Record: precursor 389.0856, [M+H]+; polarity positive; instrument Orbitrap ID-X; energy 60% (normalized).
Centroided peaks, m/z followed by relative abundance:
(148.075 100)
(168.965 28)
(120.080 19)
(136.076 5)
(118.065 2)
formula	C19H21BrN2O2
fragments	148.075 C9H10NO+; 136.076 C8H10NO+; 120.080 C8H10N+
smiles	CC(C)(C(=O)NCc1cc2c([nH]c1=O)CCC2)c1ccccc1Br
